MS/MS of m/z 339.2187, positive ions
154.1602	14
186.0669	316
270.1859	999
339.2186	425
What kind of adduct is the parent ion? [M+H]+. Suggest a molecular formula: C20H26N4O. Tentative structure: O=C(c1ccccc1Cn1cncn1)N1CCC2(CCCCC2)CC1. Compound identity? 3-{2-[(1H-1,2,4-triazol-1-yl)methyl]benzoyl}-3-azaspiro[5.5]undecane. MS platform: Bruker timsTOF Pro 2. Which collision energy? 20 eV. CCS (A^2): 190.1.
